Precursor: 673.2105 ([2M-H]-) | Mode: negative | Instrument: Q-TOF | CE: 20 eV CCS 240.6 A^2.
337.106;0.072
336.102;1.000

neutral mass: 337.1096
formula: C15H19N3O4S
